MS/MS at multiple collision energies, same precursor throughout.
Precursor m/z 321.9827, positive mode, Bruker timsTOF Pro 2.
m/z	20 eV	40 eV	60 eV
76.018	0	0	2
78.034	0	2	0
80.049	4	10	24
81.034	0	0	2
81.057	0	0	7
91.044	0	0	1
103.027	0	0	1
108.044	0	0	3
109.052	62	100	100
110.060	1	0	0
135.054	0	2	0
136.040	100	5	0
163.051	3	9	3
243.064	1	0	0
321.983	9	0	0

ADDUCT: [M+H]+
FRAGMENTS: 109.052 C6H7NO+; 80.049 C5H6N+
FORMULA: C12H8BrN3O3
SMILES: Cn1ccc(-c2nc(-c3ccc(Br)o3)no2)cc1=O
